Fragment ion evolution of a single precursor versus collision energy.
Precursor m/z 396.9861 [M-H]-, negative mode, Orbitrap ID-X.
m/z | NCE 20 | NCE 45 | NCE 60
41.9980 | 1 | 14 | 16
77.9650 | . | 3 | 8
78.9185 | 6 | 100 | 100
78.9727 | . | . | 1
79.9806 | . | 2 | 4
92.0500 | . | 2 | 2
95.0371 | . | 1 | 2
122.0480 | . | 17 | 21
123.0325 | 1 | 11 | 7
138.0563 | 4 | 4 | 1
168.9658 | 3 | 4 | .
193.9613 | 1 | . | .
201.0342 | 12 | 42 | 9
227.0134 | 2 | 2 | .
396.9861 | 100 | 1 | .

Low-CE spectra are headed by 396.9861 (C15H14BrN2O4S-); high-CE spectra are headed by 78.9185 (Br-).
Main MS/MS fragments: 201.0342 C7H9N2O3S-, 78.9185 Br-, 41.9980 CNO-
What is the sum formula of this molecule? C15H15BrN2O4S
Can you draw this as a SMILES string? COc1ncc(C)cc1S(=O)(=O)NC(=O)Cc1ccc(Br)cc1
